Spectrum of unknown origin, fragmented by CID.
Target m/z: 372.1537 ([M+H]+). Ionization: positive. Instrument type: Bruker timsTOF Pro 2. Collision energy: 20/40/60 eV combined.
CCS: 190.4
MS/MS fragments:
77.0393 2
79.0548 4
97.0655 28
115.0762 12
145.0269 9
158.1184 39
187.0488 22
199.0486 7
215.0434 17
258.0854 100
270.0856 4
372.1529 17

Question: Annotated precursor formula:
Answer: C17H21F3N3O3+
Question: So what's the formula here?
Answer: C17H20F3N3O3
Question: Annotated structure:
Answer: CN(Cc1nc(-c2ccc(C(F)(F)F)cc2)no1)C1(CO)CCOCC1
Question: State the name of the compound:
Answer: {4-[methyl({3-[4-(trifluoromethyl)phenyl]-1,2,4-oxadiazol-5-yl}methyl)amino]oxan-4-yl}methanol
